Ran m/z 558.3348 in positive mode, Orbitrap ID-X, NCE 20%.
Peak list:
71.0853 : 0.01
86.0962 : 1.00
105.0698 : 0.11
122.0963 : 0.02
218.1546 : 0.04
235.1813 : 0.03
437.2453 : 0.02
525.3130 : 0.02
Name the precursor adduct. [M+H]+
What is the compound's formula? C34H43N3O4
Best-matching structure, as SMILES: c1(-c2ccc(CCCC(CC(=O)NO)C(=O)NC(C(=O)NC(C)c3ccccc3)C(C)(C)C)cc2C)ccccc1
